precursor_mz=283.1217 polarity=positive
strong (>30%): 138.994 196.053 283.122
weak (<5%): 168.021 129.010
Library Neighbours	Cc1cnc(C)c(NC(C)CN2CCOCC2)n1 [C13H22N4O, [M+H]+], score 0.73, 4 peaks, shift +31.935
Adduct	[M+H]+
Candidate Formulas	C10H12F2N8 (-3.1 ppm), C14H19ClN2O2 (+3.3 ppm), C13H19N2O3P (+3.9 ppm); 13 CHNOPSFCl formulas within 5 ppm
Formula	C14H19ClN2O2
Groups	amide, tertiary amine, benzene ring, morpholine, aryl chloride
Smiles	C(CNC(=O)c1ccc(Cl)cc1)CN1CCOCC1
Name	Eprobemide
Instrument	Orbitrap ID-X
Collision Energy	stepped or merged NCE 20/30/60
